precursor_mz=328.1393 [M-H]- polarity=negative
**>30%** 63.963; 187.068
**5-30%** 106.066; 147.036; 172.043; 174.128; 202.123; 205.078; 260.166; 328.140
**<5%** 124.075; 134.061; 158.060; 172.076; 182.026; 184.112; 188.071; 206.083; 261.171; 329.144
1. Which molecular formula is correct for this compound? C16H24FNO3S
2. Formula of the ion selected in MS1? C16H23FNO3S-
3. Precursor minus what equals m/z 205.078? C8H8F
4. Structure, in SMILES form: Cc1ccc(CS(=O)(=O)NC2CC(C)(C)OC2(C)C)c(F)c1
5. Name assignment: 1-(2-fluoro-4-methylphenyl)-N-(2,2,5,5-tetramethyloxolan-3-yl)methanesulfonamide
6. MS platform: Bruker timsTOF Pro 2
7. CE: 40 eV
8. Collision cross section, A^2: 177.6
